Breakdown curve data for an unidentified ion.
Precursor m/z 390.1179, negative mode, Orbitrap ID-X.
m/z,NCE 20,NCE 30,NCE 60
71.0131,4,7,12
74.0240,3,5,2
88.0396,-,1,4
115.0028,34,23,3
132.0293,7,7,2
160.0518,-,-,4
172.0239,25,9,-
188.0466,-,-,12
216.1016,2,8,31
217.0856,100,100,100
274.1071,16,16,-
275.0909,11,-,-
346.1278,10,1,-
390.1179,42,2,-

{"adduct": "[M-H]-", "fragments": "346.1278 C18H20NO6-; 274.1071 C15H16NO4-; 217.0856 C13H13O3-; 216.1016 C13H14NO2-; 188.0466 C11H8O3-; 172.0239 C6H6NO5-; 115.0028 C4H3O4-; 71.0131 C3H3O2-", "formula": "C19H21NO8", "name": "EiM07-16913", "smiles": "CCCc1cc(=O)oc2c(C)c(OCC(=O)NC(CC(=O)O)C(=O)O)ccc12"}
